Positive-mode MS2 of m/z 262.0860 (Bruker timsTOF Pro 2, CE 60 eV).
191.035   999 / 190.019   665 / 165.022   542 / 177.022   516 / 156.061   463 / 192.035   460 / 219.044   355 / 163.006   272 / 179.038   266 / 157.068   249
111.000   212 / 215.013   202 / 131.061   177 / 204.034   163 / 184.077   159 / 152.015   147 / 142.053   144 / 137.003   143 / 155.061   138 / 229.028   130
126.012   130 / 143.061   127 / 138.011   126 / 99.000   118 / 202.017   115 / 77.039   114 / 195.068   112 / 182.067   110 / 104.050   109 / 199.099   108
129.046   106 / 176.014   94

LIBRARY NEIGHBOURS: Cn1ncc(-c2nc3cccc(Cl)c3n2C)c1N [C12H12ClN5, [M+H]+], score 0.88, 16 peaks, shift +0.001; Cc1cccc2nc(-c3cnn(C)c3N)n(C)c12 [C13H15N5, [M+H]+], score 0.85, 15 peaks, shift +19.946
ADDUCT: [M+H]+
FORMULA: C12H12ClN5
FRAGMENTS: 215.013 C10H4ClN4+, 165.022 C8H6ClN2+, 163.006 C8H4ClN2+, 152.015 C7H5ClN2+, 131.061 C8H7N2+
SMILES: c1nn(C)c(N)c1-c1nc2cc(Cl)ccc2n1C
